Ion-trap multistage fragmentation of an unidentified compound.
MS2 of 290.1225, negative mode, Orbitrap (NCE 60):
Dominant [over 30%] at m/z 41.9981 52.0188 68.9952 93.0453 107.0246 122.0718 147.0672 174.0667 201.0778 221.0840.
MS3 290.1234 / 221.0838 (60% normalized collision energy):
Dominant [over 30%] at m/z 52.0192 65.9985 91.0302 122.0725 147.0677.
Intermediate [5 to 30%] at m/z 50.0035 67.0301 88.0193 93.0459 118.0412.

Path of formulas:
C11H15F3N5O-, minus CH5F2N gives C10H10FN4O-
{"adduct": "[M-H]-", "formula": "C11H16F3N5O", "smiles": "NCCC(NC(=O)c1n[nH]c2c1CNCC2)C(F)(F)F"}
